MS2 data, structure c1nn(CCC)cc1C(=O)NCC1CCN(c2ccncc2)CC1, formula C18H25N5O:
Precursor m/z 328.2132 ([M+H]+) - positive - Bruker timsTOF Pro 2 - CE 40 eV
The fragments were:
HIGH [>30%]	95.0247; 137.0718
MID [5-30%]	175.1239; 328.2140
LOW [<5%]	108.0688; 286.1674
